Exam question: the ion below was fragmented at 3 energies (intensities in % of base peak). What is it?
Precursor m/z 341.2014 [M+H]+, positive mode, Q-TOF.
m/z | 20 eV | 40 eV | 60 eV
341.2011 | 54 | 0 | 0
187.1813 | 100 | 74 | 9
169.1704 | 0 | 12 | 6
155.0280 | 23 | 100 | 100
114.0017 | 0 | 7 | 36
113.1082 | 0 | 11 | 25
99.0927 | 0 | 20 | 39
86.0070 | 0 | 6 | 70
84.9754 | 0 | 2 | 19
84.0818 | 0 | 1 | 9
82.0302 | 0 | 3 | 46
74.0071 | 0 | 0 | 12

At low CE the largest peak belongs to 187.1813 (C10H23N2O+); by high CE, 155.0280 (C6H7N2OS+) is largest.
formula: C16H28N4O2S
smiles: CNc1snc(C)c1C(=O)N1CCN(CC(O)C(C)(C)C)CC1
